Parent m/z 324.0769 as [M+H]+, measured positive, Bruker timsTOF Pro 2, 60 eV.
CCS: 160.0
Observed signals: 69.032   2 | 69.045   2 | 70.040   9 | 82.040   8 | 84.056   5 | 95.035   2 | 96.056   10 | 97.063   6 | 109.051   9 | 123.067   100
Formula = C12H13N5O4S
Smiles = S(=O)(=O)(c1c(C)cccc1[N+](=O)[O-])N1CCCn2ncnc21
